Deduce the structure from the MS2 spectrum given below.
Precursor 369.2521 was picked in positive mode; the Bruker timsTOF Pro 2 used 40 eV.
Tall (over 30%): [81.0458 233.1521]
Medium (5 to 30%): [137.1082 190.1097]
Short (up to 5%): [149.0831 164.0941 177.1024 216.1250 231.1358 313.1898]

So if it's [M+H]+, the molecule itself is 369.2521 - 1.0073 = 368.2448 Da.
29 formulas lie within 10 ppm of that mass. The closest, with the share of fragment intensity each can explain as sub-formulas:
C16H29FN8O 0.0 ppm, 96%
C19H28N8 +3.1 ppm, 100%
C16H32N8S -6.1 ppm, 96%
C18H32N4O4 +6.7 ppm, 99%
Equal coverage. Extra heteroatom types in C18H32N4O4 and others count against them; C19H28N8 stands (+3.1 ppm, RDBE 10).
Identify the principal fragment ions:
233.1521 C11H17N6+, loss of C8H12N2
216.1250 C11H14N5+, loss of C8H15N3
190.1097 C9H12N5+, loss of C10H17N3
137.1082 C8H13N2+, loss of C11H16N6
81.0458 C4H5N2+, loss of C15H24N6
The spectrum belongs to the C19H28N8 compound Cc1nc(N2CCN(Cc3cnn(C(C)(C)C)c3)CC2)c2cnn(C)c2n1.
